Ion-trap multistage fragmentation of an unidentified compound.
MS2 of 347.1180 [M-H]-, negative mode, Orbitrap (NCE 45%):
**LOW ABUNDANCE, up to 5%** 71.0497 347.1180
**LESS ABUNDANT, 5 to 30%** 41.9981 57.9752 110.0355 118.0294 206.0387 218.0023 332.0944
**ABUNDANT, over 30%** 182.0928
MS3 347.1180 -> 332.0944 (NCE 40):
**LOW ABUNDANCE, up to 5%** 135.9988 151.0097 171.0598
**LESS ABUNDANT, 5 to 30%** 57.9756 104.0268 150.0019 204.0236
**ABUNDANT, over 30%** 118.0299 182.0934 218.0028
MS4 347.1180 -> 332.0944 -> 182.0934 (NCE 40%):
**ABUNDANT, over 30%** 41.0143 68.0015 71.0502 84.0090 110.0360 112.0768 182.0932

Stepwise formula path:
C16H19N4O3S- -(CH3)-> C15H16N4O3S-
formula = C16H20N4O3S
smiles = COc1ccc(-c2nnc(NC(=O)N3CC(O)C(C)(C)C3)s2)cc1
name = 4-hydroxy-N-[5-(4-methoxyphenyl)-1,3,4-thiadiazol-2-yl]-3,3-dimethylpyrrolidine-1-carboxamide
